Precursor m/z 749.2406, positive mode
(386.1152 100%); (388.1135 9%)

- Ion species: [2M+Na]+
- Identify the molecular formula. C17H21N3O4S
- Instrument: Bruker timsTOF Pro 2
- Which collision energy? 20 eV
- Collision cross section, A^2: 272.1
